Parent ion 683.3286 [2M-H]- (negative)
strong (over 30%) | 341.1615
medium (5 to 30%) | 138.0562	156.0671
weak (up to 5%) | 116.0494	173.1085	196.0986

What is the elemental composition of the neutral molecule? C18H22N4O3
Key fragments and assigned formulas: 341.1615 C18H21N4O3-; 156.0671 C7H10NO3-; 138.0562 C7H8NO2-
SMILES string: C1(C(=O)NC(C)(C)c2cn(-c3ccccc3)nn2)CCC(C(=O)O)C1
MS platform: Bruker timsTOF Pro 2
Collision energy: 20/40/60 eV combined
Collision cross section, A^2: 267.9
